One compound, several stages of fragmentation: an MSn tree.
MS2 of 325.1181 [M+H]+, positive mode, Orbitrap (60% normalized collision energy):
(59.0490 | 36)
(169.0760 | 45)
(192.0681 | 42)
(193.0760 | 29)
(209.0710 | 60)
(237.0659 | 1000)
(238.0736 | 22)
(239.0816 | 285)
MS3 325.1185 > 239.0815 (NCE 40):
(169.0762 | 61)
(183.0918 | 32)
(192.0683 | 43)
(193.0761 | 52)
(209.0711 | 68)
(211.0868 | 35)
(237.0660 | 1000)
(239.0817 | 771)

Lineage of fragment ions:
C18H17N2O4+ -(C4H6O2)-> C14H11N2O2+
{"formula": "C18H16N2O4", "smiles": "CC(C)(Oc1cc2c(cc1-c1cncc(C#N)c1)CCO2)C(=O)O"}
